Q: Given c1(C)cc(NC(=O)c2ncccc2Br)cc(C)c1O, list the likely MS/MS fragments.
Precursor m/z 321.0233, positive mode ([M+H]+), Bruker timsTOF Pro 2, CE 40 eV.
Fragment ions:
peak_mz = 155.945, intensity = 100, label = C5H3BrN+ / peak_mz = 303.013, intensity = 15, label = C14H12BrN2O+ / peak_mz = 77.039, intensity = 8, label = C6H5+ / peak_mz = 91.055, intensity = 8, label = C7H7+ / peak_mz = 137.084, intensity = 7, label = C8H11NO+ / peak_mz = 183.940, intensity = 7, label = C6H3BrNO+ / peak_mz = 173.955, intensity = 5 / peak_mz = 121.065, intensity = 4, label = C8H9O+ / peak_mz = 93.070, intensity = 3, label = C7H9+ / peak_mz = 76.019, intensity = 2, label = C5H2N+.
CCS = 164.8
